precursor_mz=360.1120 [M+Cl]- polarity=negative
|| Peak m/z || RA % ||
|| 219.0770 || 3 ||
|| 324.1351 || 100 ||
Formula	C18H19N3O3
Precursor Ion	C18H19ClN3O3-
Neutral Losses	ClH (hydrogen chloride) to 324.1351
Name	5-oxo-1-phenyl-N-(4,5,6,7-tetrahydro-2,1-benzoxazol-3-yl)pyrrolidine-3-carboxamide
Smiles	O=C(Nc1onc2c1CCCC2)C1CC(=O)N(c2ccccc2)C1
Instrument	Orbitrap ID-X
Collision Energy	NCE 20
